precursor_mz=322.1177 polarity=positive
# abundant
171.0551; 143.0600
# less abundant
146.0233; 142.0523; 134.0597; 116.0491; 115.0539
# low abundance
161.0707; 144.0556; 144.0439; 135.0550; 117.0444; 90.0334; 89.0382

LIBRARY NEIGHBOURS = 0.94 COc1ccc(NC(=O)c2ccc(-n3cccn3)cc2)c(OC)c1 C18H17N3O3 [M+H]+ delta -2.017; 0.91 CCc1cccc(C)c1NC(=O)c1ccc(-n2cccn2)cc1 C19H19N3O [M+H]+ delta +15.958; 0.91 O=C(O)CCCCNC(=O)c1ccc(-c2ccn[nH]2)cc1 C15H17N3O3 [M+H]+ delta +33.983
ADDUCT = [M+H]+
CANDIDATE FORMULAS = C18H15N3O3 (-2.9 ppm), C9H17FN7O3P (-3.2 ppm), C10H17ClFN7O2 (-3.8 ppm), C11H20F4NO3P (-4.0 ppm), C12H20ClF4NO2 (-4.5 ppm); 26 CHNOPSFCl formulas within 5 ppm
FORMULA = C18H15N3O3
FRAGMENTS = 171.0551 C10H7N2O+; 146.0233 C8H4NO2+; 143.0600 C9H7N2+; 142.0523 C9H6N2+; 134.0597 C8H8NO+; 90.0334 C6H4N+
SMILES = COC(=O)c1ccccc1NC(=O)c1ccc(-n2cccn2)cc1
NAME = methyl 2-[4-(1H-pyrazol-1-yl)benzamido]benzoate
INSTRUMENT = Orbitrap ID-X
COLLISION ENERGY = NCE 60
